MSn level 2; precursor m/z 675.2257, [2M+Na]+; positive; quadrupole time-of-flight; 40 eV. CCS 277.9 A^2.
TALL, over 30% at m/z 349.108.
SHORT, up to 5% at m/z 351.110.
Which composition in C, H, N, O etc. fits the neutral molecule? C17H15FN4O2. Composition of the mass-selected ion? C34H30F2N8NaO4+.
